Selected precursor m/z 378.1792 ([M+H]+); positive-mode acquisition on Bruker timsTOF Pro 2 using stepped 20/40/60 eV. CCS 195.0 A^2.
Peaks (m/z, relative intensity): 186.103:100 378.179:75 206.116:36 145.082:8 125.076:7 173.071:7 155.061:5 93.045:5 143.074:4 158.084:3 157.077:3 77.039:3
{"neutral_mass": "377.1715", "precursor_ion": "C20H23F3N3O+", "fragments": "206.116 C10H15F3N+; 145.082 C8H11F2+; 125.076 C8H10F+", "formula": "C20H22F3N3O", "rdbe": "10", "smiles": "CN(C(=O)CC1CCC(C(F)(F)F)CC1)c1ccc(-c2ccccc2)nn1"}
